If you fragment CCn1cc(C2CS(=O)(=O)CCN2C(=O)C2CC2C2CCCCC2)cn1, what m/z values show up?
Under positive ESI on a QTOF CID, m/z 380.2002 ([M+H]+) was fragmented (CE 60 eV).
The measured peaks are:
strong (>30%): 79.0547 81.0704 91.0546 105.0703 123.0920
medium (5-30%): 67.0548 77.0391 94.0527 95.0606 107.0857 121.0764 133.1015
Ion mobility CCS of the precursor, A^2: 203.0
